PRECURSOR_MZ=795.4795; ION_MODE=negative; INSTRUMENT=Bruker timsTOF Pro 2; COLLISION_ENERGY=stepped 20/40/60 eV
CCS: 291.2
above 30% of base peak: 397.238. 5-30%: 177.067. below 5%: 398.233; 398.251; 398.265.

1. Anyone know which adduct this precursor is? [2M-H]-
2. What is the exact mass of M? 398.2430
3. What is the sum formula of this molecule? C21H30N6O2
4. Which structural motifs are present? amide, tertiary amine, pyridine, piperazine, pyrimidine
5. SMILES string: Cc1nc(C)c(CCC(=O)N2CCN(c3ccc(CN(C)C)cn3)CC2)c(=O)[nH]1
